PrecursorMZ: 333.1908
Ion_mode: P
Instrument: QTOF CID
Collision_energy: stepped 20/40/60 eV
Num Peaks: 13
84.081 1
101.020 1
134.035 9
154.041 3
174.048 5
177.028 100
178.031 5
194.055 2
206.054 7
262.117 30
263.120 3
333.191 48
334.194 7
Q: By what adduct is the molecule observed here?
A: [M+H]+
Q: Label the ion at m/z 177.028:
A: C6H4F3N2O+
Q: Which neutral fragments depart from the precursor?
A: C4H9N (pyrrolidine) to 262.117
Q: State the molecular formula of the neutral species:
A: C15H23F3N4O
Q: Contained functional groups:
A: amide, tertiary amine, pyrrolidine, pyrazole, trifluoromethyl
Q: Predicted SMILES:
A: CC(C)C(CNC(=O)c1cn(C)nc1C(F)(F)F)N1CCCC1
